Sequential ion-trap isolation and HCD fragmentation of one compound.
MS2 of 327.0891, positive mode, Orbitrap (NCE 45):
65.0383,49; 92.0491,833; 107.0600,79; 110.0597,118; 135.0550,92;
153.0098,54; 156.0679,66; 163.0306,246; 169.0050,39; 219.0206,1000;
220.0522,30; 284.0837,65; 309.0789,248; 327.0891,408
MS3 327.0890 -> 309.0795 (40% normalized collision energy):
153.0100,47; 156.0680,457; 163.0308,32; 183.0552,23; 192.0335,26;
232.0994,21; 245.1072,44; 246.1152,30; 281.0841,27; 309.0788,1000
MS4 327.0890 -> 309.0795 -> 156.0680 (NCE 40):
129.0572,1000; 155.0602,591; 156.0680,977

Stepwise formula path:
C18H16ClN2O2+ -(H2O)-> C18H14ClN2O+ -(C8H6ClO)-> C10H8N2+
adduct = [M+H]+
formula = C18H15ClN2O2
name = 5-(3-chloro-4-methylphenyl)-N-(pyridin-3-ylmethyl)furan-2-carboxamide
smiles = Cc1ccc(-c2ccc(C(=O)NCc3cccnc3)o2)cc1Cl
